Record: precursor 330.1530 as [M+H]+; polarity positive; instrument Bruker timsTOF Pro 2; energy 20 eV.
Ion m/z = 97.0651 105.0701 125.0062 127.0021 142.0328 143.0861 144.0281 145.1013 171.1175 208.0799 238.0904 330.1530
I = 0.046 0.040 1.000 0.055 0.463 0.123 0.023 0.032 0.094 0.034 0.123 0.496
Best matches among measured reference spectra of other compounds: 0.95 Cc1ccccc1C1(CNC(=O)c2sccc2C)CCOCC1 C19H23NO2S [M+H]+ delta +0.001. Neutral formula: C19H23NO2S. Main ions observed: 143.0861 C11H11+; 142.0328 C6H8NOS+; 125.0062 C6H5OS+. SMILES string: Cc1ccc(C(=O)NCC2(c3ccccc3C)CCOCC2)s1.
